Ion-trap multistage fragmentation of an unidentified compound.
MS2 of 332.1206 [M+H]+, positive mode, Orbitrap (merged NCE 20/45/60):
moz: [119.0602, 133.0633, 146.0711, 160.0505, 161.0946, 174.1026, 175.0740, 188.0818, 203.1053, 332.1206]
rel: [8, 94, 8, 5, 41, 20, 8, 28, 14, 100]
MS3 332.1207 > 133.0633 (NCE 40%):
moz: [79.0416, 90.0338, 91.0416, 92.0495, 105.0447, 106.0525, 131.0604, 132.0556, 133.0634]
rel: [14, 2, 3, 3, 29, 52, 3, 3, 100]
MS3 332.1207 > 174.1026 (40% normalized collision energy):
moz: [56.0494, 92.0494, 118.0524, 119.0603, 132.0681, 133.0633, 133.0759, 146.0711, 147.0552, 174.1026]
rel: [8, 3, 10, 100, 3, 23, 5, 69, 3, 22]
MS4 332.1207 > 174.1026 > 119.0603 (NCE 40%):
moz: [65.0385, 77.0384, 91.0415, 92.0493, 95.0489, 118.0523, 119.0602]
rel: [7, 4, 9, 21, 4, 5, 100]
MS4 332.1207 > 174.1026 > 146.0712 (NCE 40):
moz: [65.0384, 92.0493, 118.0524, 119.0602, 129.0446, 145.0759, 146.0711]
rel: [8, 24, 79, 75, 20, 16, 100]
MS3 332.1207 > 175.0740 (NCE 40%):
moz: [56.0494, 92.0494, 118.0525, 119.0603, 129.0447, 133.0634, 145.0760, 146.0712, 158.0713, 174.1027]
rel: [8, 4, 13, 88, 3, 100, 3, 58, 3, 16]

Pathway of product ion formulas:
C17H16F2N3O2+ -(C10H9F2O2)-> C7H7N3+
C17H16F2N3O2+ -(C7H4F2O2)-> C10H12N3+ -(C3H5N)-> C7H7N2+
C17H16F2N3O2+ -(C7H4F2O2)-> C10H12N3+ -(C2H4)-> C8H8N3+
C17H16F2N3O2+ -(C8H7F2O)-> C9H9N3O+
formula: C17H15F2N3O2
smiles: c1c(F)ccc(OCC(=O)Nc2nc3ccccc3n2CC)c1F
